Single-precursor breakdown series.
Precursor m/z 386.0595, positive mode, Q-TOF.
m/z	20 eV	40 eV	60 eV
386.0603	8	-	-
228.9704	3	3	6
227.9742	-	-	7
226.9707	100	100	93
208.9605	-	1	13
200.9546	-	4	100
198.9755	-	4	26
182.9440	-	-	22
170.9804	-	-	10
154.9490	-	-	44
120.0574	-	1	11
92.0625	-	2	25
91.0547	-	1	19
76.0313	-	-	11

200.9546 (C7H6BrO2+) becomes the base peak at high energy, while 226.9707 (C9H8BrO2+) holds that role at low energy.
{"adduct": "[M+H]+", "fragments": "226.9707 C9H8BrO2+; 208.9605 C9H6BrO+; 200.9546 C7H6BrO2+; 198.9755 C8H8BrO+; 182.9440 C7H4BrO+; 154.9490 C6H4Br+; 120.0574 C8H8O+; 92.0625 C7H8+", "formula": "C16H20BrNO5", "smiles": "C1CC(CC(=O)O)(NCc2cc3c(cc2Br)OCCO3)CCO1"}
